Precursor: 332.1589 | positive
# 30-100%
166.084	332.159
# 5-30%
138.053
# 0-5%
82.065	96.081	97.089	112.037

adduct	[M+H]+
neutral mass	331.1508
candidate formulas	C12H22ClN7O2 (-2.2 ppm), C15H20F3N3O2 (+2.6 ppm), C10H21N9O2S (-6.9 ppm), C10H27ClN5O3P (-7.2 ppm); 45 CHNOPSFCl formulas within 10 ppm
formula	C15H20F3N3O2
precursor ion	C15H21F3N3O2+
fragments	166.084 C7H11F3N+; 138.053 C5H7F3N+; 112.037 C3H5F3N+; 97.089 C6H11N+; 82.065 C5H8N+
smiles	CN1CC(NC(=O)c2coc(CC3CC3)n2)CCC1C(F)(F)F
instrument	Bruker timsTOF Pro 2
collision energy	20/40/60 eV combined
ccs	175.7
